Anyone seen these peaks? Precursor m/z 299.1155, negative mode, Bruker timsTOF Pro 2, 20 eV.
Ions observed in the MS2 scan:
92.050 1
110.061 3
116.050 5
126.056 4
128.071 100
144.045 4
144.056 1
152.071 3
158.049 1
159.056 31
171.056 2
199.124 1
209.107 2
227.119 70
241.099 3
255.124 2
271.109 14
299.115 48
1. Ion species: [M-H]-
2. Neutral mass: 300.1222
3. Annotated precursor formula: C15H15N4O3-
4. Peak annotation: 128.071 C6H10NO2-, 126.056 C6H8NO2-
5. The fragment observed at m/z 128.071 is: C6H10NO2-
6. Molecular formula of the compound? C15H16N4O3
7. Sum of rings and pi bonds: 10
8. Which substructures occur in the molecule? carboxylic acid; amide; benzene ring; pyrrolidine
9. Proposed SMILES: CC1(C(=O)O)CCN(C(=O)c2cn(-c3ccccc3)nn2)C1
